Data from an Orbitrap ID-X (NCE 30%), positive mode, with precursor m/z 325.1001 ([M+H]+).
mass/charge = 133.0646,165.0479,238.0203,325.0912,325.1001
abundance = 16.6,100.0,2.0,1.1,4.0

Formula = C18H16N2O2S
Fragments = 165.0479 C8H9N2S+, 133.0646 C9H9O+
Smiles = Cc1ccc2nc(NC(=O)Cc3ccc4c(c3)CCO4)sc2c1
